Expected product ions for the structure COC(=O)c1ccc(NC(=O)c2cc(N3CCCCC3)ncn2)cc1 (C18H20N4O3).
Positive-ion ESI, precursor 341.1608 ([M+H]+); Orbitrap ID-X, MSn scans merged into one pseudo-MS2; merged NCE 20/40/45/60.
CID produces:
341.160(100.0%) = C18H21N4O3+; 135.091(98.6%); 323.150(20.5%) = C18H19N4O2+; 52.018(19.0%); 79.029(13.3%) = C4H3N2+; 41.039(12.5%) = C3H5+; 69.070(12.0%) = C5H9+; 118.065(10.9%); 55.054(9.0%) = C4H7+; 108.081(5.1%) = C7H10N+; 67.029(4.4%); 107.060(4.3%); 80.049(4.2%); 81.045(4.1%) = C4H5N2+; 91.054(3.5%) = C7H7+; 117.057(3.2%); 65.038(3.2%) = C5H5+; 120.044(2.8%) = C7H6NO+; 119.060(2.8%) = C7H7N2+; 94.065(2.6%) = C6H8N+
